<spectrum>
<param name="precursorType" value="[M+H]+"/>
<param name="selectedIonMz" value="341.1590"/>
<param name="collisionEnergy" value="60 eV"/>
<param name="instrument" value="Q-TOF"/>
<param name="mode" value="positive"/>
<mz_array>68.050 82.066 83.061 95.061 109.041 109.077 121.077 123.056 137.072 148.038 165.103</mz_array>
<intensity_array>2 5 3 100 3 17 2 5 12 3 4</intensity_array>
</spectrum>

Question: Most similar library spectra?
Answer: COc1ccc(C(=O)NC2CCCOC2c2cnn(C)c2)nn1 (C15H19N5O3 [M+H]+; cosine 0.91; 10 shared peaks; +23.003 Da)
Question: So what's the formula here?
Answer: C16H19F3N4O
Question: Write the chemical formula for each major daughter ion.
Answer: 165.103 C9H13N2O+, 137.072 C7H9N2O+, 123.056 C6H7N2O+, 109.041 C5H5N2O+, 82.066 C5H8N+
Question: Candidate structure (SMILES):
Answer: Cn1cc(C2OCCCC2NCc2ncccc2C(F)(F)F)cn1
